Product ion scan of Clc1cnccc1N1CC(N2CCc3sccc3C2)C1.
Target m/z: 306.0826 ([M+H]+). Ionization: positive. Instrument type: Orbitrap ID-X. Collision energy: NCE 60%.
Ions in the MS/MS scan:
141.021 (100) C6H6ClN2+,
152.053 (67) C8H10NS+,
42.034 (22) C2H4N+,
123.026 (12) C7H7S+,
114.010 (8) C5H5ClN+,
125.042 (6) C7H9S+,
97.010 (4) C5H5S+,
169.053 (3) C8H10ClN2+,
111.026 (3) C6H7S+,
154.029 (3) C7H7ClN2+,
135.026 (2) C8H7S+,
167.037 (2) C8H8ClN2+
